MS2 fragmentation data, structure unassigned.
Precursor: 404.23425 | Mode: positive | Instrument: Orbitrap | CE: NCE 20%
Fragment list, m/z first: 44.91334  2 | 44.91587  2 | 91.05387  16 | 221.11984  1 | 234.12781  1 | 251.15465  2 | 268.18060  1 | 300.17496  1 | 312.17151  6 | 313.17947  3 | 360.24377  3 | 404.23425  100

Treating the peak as [M+H]+ leaves a neutral of 404.23425 - 1.0073 = 403.2270 Da.
Tolerance 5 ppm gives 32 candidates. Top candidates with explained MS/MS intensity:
C16H31FN7O2P +2.2 ppm, 90%
C25H29N3O2 +2.5 ppm, 90%
C15H27F2N9O2 +3.5 ppm, 90%
Fragment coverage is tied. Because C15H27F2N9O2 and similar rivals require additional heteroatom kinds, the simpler C25H29N3O2 is chosen (+2.5 ppm; RDBE 13).
Can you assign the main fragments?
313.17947 C18H23N3O2+, loss of C7H7
312.17151 C18H22N3O2+, loss of toluene (C7H8)
91.05387 C7H7+, loss of C18H23N3O2; benzyl/tropylium
Answer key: metergoline (C25H29N3O2); SMILES CN1CC(CNC(=O)OCc2ccccc2)CC2c3cccc4c3c(cn4C)CC21
How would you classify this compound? Quinolines and derivatives / Indoloquinolines
